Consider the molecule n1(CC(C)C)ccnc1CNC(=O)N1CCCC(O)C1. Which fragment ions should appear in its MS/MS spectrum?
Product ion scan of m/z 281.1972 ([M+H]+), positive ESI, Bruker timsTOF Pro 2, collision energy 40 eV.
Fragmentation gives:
81.046 [78.8] C4H5N2+, 83.061 [3.7] C4H7N2+, 84.081 [7.1] C5H10N+
95.061 [4.0] C5H7N2+, 96.081 [4.8] C6H10N+, 102.092 [4.9] C5H12NO+
110.097 [2.4], 124.051 [52.3] C5H6N3O+, 137.108 [100.0] C8H13N2+
180.114 [89.0] C9H14N3O+
